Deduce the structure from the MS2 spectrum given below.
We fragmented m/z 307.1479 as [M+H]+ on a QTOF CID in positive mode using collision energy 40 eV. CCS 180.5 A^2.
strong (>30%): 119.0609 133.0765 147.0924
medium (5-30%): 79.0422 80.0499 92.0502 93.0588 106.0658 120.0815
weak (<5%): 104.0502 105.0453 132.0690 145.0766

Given [M+H]+, one obtains M = 307.1479 - 1.0073 = 306.1406 Da.
Elemental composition C16H22N2O2S (+1.4 ppm, RDBE 7), picked from 33 formulas within 10 ppm.
Which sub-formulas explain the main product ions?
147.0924 C9H11N2+, loss of C7H12O2S
133.0765 C8H9N2+, loss of C8H14O2S
119.0609 C7H7N2+, loss of C9H16O2S
93.0588 C6H7N+, loss of C10H16NO2S
92.0502 C6H6N+, loss of C10H17NO2S
80.0499 C5H6N+, loss of C11H17NO2S
79.0422 C5H5N+, loss of C11H18NO2S
Which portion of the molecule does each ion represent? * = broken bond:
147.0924 *N(Cc1ccncc1)C1CC1
93.0588 *Cc1ccncc1
92.0502 *Cc1ccncc1
80.0499 *c1ccncc1
Spectrum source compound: O=S(=O)(CC1CC2(CC2)C1)N(Cc1ccncc1)C1CC1, C16H22N2O2S.
